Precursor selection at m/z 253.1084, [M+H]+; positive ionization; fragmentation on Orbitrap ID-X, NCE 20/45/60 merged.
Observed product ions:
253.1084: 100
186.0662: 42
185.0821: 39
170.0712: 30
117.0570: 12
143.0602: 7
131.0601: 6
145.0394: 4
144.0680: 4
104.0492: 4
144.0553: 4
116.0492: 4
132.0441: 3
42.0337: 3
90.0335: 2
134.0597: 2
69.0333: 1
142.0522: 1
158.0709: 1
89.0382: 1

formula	C14H12N4O
groups	benzene ring, imidazole
smiles	c1cc(-c2noc(C3CC3)n2)cc(-n2ccnc2)c1
